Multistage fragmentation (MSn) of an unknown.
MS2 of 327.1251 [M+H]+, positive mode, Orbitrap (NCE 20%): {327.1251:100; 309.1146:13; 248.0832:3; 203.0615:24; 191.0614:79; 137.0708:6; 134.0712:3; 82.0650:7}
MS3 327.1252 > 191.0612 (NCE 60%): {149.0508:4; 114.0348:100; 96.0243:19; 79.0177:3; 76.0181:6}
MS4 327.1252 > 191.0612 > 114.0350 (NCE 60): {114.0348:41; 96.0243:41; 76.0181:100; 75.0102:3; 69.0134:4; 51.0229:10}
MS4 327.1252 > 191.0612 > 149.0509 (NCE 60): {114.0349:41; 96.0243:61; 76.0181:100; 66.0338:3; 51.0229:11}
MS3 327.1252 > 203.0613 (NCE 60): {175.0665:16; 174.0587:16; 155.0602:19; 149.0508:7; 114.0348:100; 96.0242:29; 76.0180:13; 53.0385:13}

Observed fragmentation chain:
C17H16FN4O2+ -(C7H8N2O)-> C10H8FN2O+ -(C2H2O)-> C8H6FN2+
C17H16FN4O2+ -(C6H8N2O)-> C11H8FN2O+
formula: C17H15FN4O2
smiles: O=C(Cn1cccc1)N1CCc2nc3ccc(F)cn3c(=O)c2C1
